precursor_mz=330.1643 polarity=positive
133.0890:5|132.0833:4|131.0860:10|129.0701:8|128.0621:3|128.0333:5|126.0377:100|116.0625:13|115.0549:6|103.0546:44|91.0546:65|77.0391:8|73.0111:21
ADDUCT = [M+H]+
CANDIDATE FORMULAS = C18H23N3OS (+2.6 ppm), C14H23N3O6 (-5.0 ppm), C19H24NO2P (+7.8 ppm); 40 CHNOPSFCl formulas within 10 ppm
FORMULA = C18H23N3OS
FRAGMENTS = 131.0860 C10H11+; 126.0377 C6H8NS+; 116.0625 C9H8+; 103.0546 C8H7+; 91.0546 C7H7+
GROUPS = urea; benzene ring; thiazole
SMILES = Cc1csc(C(C)NC(=O)N(C)CC2(c3ccccc3)CC2)n1
INSTRUMENT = Bruker timsTOF Pro 2
COLLISION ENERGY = 60 eV
CCS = 171.6
